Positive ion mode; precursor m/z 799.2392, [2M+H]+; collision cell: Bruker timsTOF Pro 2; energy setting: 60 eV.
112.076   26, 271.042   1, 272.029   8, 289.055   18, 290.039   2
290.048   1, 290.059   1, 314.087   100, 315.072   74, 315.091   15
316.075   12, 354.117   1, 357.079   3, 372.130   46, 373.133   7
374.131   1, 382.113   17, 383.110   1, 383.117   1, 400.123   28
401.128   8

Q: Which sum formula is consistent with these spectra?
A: C19H18FN5O2S
Q: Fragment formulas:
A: 314.087 C15H13FN5S+; 272.029 C13H7FN3OS+; 112.076 C6H10NO+
Q: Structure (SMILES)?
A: CC1(C)C(=O)NCCN1C(=O)c1nc(-c2cccs2)n(-c2ccc(F)cc2)n1
